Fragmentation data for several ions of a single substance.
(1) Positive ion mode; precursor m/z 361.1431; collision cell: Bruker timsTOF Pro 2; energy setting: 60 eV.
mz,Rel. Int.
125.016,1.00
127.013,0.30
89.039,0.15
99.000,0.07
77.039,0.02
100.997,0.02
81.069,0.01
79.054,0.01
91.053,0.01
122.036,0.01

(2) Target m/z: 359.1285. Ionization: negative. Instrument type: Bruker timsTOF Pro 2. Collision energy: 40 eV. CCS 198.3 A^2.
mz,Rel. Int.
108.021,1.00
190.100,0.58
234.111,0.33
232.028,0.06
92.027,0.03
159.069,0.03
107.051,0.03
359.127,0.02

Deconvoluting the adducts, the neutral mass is 360.1358 from 361.1431 as [M+H]+; 360.1358 from 359.1285 as [M-H]-.
1. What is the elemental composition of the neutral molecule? C18H21ClN4O2
2. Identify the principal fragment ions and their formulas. from the [M+H]+ precursor, 125.016 C7H6Cl+, 89.039 C7H5+
3. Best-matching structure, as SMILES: Clc1ccc(Cn2cc(NC(=O)N3CCC4(CCOC4)C3)cn2)cc1
4. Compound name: N-{1-[(4-chlorophenyl)methyl]-1H-pyrazol-4-yl}-2-oxa-7-azaspiro[4.4]nonane-7-carboxamide
